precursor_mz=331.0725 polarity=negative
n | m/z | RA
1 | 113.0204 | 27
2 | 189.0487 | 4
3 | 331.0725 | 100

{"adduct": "[M-H]-", "formula": "C17H14F2N2OS", "groups": "amide; nitrile; benzene ring; thiophene; aryl fluoride", "smiles": "CC1CCc2sc(NC(=O)c3c(F)cccc3F)c(C#N)c2C1", "instrument": "Orbitrap ID-X", "collision_energy": "NCE 20%"}
